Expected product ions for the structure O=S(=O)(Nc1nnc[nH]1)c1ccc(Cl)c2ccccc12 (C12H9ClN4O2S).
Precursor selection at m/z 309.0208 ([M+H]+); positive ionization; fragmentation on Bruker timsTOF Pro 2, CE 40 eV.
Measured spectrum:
+++ [> 30 %]: [161.0159]
++ [5–30 %]: [84.0434,126.0470,149.0156,177.0109,189.0221,208.0753,216.0333]
+ [≤ 5 %]: [210.0907]
